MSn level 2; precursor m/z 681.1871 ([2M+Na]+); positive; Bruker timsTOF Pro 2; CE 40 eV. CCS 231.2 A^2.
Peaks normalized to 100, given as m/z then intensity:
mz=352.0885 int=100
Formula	C14H14F3N3O3
